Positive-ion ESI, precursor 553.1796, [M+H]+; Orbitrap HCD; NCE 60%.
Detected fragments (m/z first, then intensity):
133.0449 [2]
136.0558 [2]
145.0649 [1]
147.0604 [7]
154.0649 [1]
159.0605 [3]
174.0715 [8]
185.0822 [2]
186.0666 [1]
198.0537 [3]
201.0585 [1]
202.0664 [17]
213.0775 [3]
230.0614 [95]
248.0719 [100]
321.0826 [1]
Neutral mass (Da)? 552.1721
Identify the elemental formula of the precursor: C30H23F2N6O3+
Main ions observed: 230.0614 C13H9FNO2+, 202.0664 C12H9FNO+, 174.0715 C11H9FN+
Fragment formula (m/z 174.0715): C11H9FN+
Precursor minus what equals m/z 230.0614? C17H14FN5O
Molecular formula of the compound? C30H22F2N6O3
Anyone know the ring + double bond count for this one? 22
Which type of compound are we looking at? Anilides
Structural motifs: amide, benzene ring, pyridine, pyrazole, aryl fluoride
Structure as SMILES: c1n[nH]cc1-c1cc2c(cnn2C)cc1Oc1ccc(NC(=O)c2ccc(C)n(-c3ccc(F)cc3)c2=O)cc1F
Common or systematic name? Merestinib
